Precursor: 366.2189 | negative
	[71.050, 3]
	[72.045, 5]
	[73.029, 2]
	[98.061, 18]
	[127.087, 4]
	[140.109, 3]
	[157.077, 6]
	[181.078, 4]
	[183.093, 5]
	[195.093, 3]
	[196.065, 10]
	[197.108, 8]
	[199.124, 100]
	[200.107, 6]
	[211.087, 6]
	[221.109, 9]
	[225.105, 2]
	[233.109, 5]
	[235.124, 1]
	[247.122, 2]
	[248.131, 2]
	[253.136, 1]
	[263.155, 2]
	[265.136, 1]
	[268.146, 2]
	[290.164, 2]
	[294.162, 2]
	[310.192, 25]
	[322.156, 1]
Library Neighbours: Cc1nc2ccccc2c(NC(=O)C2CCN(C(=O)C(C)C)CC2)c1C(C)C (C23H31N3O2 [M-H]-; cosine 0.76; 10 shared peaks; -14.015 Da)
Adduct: [M-H]-
Formula: C22H29N3O2
Fragments: 310.192 C19H24N3O-; 199.124 C13H15N2-; 98.061 C5H8NO-
Groups: amide, benzene ring, pyridine, piperidine
Smiles: N1(C(=O)CC)CCCC(C(=O)Nc2c(C(C)C)c(C)nc3ccccc23)C1
Name: N-[2-methyl-3-(propan-2-yl)quinolin-4-yl]-1-propanoylpiperidine-3-carboxamide
Instrument: Bruker timsTOF Pro 2
Collision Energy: 60 eV
Ccs: 194.3
